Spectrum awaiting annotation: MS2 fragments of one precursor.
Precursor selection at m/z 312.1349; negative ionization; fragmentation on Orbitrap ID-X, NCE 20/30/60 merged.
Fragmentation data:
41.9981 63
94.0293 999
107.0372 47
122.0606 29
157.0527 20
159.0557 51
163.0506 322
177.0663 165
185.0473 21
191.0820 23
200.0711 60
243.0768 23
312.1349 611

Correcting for [M-H]-, the parent compound comes out at 312.1349 + 1.0073 = 313.1422 Da.
A 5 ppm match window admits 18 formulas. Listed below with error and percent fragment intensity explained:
C12H20ClN7O +1.2 ppm, 71%
C17H19N3O3 -1.5 ppm, 100%
C11H20N7O2P +1.8 ppm, 99%
C8H21FN7O3P -1.8 ppm, 81%
C10H16FN9O2 +3.4 ppm, 99%
Equal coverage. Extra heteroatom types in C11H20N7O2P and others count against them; C17H19N3O3 stands (-1.5 ppm, RDBE 10).
Fragments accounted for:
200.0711 C12H10NO2-, loss of C5H8N2O
177.0663 C9H9N2O2-, loss of C8H9NO
163.0506 C8H7N2O2-, loss of C9H11NO
159.0557 C9H7N2O-, loss of C8H11NO2
107.0372 C6H5NO-, loss of C11H13N2O2
94.0293 C5H4NO-, loss of C12H14N2O2
41.9981 CNO-, loss of C16H18N2O2; cyanate
Fragment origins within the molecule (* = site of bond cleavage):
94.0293 *c1cccc(=O)[nH]1
Output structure COc1cccc(N2CCN(C(=O)c3cccc(=O)[nH]3)CC2)c1, formula C17H19N3O3.
A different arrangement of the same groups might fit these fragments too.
